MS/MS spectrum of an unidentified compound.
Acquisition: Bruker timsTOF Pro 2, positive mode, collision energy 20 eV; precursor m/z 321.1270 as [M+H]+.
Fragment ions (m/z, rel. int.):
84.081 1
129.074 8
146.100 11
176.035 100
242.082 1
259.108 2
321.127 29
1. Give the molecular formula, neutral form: C16H20N2O3S
2. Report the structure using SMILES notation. CCSC1CCCC1NC(=O)c1cccc2c1NC(=O)CO2
